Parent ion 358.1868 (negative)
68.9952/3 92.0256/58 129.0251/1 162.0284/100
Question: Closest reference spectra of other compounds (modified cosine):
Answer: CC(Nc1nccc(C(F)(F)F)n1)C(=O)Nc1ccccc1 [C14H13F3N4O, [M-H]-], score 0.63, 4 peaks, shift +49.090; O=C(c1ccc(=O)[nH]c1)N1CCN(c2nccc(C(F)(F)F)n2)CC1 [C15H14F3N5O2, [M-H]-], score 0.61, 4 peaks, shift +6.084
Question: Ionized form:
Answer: [M-H]-
Question: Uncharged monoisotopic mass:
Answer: 359.1933
Question: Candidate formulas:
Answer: C16H24F3N5O (+2.2 ppm), C18H25N5O3 (-4.6 ppm), C18H27F2NO4 (+9.1 ppm); 41 CHNOPSFCl formulas within 10 ppm
Question: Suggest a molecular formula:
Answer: C16H24F3N5O
Question: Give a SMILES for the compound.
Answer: CC1(C)CCCN(C(=O)NCCNc2nccc(C(F)(F)F)n2)CC1
Question: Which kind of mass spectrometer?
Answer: Bruker timsTOF Pro 2
Question: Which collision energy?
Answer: 60 eV
Question: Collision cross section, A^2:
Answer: 182.5
